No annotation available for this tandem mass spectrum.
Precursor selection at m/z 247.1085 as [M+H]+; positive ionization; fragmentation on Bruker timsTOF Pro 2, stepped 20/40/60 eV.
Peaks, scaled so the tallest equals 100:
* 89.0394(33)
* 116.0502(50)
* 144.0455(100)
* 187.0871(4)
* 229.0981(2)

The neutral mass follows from [M+H]+ as 247.1085 - 1.0073 = 246.1012 Da.
15 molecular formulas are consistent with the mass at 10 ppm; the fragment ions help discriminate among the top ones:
C5H16ClFN6O2 +2.0 ppm, 56%
C13H14N2O3 +3.2 ppm, 100%
C8H15ClN6O +6.7 ppm, 56%
C11H11FN6 -6.9 ppm, 46%
C7H15N6O2P +7.4 ppm, 100%
Coverage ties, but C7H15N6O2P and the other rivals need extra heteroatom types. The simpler C13H14N2O3 is right (+3.2 ppm; RDBE 8).
Explained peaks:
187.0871 C11H11N2O+, loss of acetic acid (C2H4O2)
144.0455 C9H6NO+, loss of C4H9NO2
116.0502 C8H6N+, loss of C5H9NO3
89.0394 C7H5+, loss of C6H10N2O3
Q: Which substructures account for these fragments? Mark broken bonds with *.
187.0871 *CN(C)C(=O)c1ccc(CC#N)cc1
144.0455 *C(=O)c1ccc(CC#N)cc1
116.0502 *c1ccc(CC#N)cc1
89.0394 *Cc1ccc(*)cc1
The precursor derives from 3-{1-[4-(cyanomethyl)phenyl]-N-methylformamido}propanoic acid (C13H14N2O3), SMILES CN(CCC(=O)O)C(=O)c1ccc(CC#N)cc1.
